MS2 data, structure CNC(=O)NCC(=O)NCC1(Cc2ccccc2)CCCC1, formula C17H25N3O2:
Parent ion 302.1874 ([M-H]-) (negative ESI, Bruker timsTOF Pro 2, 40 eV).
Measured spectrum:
strong (>30%): 245.1666
medium (5-30%): 73.0408 246.1657
weak (<5%): 153.1028 187.0985
Collision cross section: 178.9
